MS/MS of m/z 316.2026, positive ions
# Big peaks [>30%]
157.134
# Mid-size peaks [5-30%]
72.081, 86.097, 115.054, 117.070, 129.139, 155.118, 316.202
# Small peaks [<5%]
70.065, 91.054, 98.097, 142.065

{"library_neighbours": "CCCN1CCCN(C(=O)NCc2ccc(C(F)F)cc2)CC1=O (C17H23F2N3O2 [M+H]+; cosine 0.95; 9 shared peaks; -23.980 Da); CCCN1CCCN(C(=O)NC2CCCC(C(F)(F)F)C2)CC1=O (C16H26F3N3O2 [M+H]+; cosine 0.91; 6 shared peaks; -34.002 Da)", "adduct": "[M+H]+", "neutral_mass": "315.1947", "candidate_formulas": "C9H27FN7O2P (+1.7 ppm), C18H25N3O2 (+2.1 ppm), C16H30NO3P (-3.2 ppm), C8H26FN9OS (-3.8 ppm), C13H26ClN7 (+4.8 ppm); 18 CHNOPSFCl formulas within 10 ppm", "formula": "C18H25N3O2", "fragments": "157.134 C8H17N2O+, 155.118 C8H15N2O+, 129.139 C7H17N2+, 86.097 C5H12N+, 72.081 C4H10N+", "diagnostic_ions": "91.054 = benzyl/tropylium", "groups": "lactam; urea; benzene ring", "smiles": "CCCN1CCCN(C(=O)NCC2Cc3ccccc32)CC1=O", "name": "N-({bicyclo[4.2.0]octa-1,3,5-trien-7-yl}methyl)-3-oxo-4-propyl-1,4-diazepane-1-carboxamide", "instrument": "Bruker timsTOF Pro 2", "collision_energy": "stepped 20/40/60 eV", "ccs": "171.7"}
